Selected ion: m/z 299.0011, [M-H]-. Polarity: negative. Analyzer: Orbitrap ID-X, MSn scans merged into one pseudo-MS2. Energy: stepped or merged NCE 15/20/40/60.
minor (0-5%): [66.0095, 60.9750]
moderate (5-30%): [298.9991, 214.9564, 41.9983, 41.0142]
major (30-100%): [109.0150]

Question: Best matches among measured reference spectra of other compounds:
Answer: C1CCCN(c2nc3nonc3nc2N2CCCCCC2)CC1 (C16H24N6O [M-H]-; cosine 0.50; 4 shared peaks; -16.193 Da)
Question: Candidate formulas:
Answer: C10H9ClN4O3S (0.0 ppm), C7H13Cl2F3N2OS (+2.0 ppm), C10H7Cl2FN6 (-3.2 ppm); 34 CHNOPSFCl formulas within 5 ppm
Question: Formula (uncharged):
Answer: C10H9ClN4O3S
Question: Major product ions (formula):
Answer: 109.0150 C3HN4O-; 60.9750 CHOS-; 41.9983 CNO-
Question: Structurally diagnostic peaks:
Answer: 41.9983 = cyanate
Question: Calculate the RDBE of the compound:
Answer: 8
Question: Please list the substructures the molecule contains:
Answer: amide, sulfone, benzene ring, aryl chloride
Question: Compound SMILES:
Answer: O=C(CS(=O)(=O)c1ccc(Cl)cc1)Nc1ncn[nH]1
